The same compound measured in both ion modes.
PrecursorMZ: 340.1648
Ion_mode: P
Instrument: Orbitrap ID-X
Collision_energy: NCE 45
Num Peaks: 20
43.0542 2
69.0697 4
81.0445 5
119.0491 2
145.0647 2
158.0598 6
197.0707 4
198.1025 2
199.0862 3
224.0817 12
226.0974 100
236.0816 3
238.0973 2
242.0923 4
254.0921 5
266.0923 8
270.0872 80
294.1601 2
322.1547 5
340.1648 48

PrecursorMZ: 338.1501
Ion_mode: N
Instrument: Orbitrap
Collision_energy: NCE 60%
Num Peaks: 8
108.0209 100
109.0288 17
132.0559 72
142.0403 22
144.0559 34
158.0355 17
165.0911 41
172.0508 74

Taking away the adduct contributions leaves 339.1575 from 340.1648 as [M+H]+, 339.1574 from 338.1501 as [M-H]-.
{"formula": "C19H21N3O3", "fragments": "from the [M-H]- precursor, 158.0355 C8H4N3O-; 144.0559 C8H6N3-; 142.0403 C8H4N3-; 132.0559 C7H6N3-", "smiles": "Cc1cc(-c2ccc(OCCC(C)C)cc2)nc2cc(C(=O)O)nn12"}
